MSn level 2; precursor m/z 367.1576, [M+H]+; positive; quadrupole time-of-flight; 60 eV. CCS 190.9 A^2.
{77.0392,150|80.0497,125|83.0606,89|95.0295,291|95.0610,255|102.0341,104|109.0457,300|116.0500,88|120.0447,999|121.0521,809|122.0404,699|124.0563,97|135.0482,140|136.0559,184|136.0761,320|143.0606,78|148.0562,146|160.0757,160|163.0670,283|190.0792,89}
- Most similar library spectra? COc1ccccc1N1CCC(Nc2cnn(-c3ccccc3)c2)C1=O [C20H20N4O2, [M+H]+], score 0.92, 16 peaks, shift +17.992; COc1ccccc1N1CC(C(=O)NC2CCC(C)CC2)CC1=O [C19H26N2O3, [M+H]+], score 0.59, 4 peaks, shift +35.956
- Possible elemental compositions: C20H19FN4O2 (+3.1 ppm), C12H20F6N4O2 (+3.5 ppm), C15H28ClN2O4P (+7.7 ppm), C13H24F2N6S2 (+8.5 ppm); 86 CHNOPSFCl formulas within 10 ppm
- Top-ranked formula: C20H19FN4O2
- Identify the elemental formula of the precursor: C20H20FN4O2+
- Fragment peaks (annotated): 136.0761 C8H10NO+; 120.0447 C7H6NO+; 109.0457 C7H6F+
- Functional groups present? lactam; methoxy; benzene ring; pyrazole; aryl fluoride
- Propose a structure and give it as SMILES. COc1ccccc1N1CCC(Nc2cnn(-c3ccccc3F)c2)C1=O
